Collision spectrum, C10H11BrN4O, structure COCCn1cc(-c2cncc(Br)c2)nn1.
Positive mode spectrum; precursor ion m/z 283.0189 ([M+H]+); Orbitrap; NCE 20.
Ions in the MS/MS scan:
Major (> 30 %): 196.9711,283.0194 [C10H12BrN4O+]. Moderate (5–30 %): 59.0492 [C3H7O+],195.9633,239.9896. Minor (≤ 5 %): 144.0683,222.9869,224.9669.
